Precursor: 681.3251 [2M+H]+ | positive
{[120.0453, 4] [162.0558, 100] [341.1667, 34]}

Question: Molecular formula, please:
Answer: C20H21FN2O2
Question: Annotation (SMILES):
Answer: CC(=O)Nc1ccc(C(=O)N(CCc2cccc(F)c2)C2CC2)cc1
Question: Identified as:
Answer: N-cyclopropyl-4-acetamido-N-[2-(3-fluorophenyl)ethyl]benzamide
Question: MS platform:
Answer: Bruker timsTOF Pro 2
Question: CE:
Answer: 40 eV
Question: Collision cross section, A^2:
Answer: 249.9
